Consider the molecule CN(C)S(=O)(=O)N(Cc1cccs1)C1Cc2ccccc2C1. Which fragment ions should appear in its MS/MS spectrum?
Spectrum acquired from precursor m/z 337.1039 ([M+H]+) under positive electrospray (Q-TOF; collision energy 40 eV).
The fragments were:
{"mz_values": [80.048, 97.012, 107.087, 114.025, 121.069, 138.072, 142.023, 159.078, 190.067, 200.085, 204.086, 205.089, 230.098, 305.127],
 "intensity_values": [9, 100, 13, 8, 53, 7, 12, 18, 13, 34, 11, 25, 22, 15],
 "ion": ["", "C5H5S+", "", "C4H6N2S+", "", "", "", "", "", "", "", "", "", ""]}
Ion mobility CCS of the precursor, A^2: 185.4
